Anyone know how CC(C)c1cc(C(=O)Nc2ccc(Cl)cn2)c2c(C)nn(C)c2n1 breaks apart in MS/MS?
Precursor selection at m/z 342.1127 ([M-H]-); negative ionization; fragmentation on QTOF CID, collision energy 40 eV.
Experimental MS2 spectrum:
MZ 188.1190 INT 100 | MZ 152.9858 INT 41 | MZ 173.0962 INT 29 | MZ 342.1136 INT 9 | MZ 117.0092 INT 7 | MZ 145.0768 INT 5
CCS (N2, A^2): 252.6
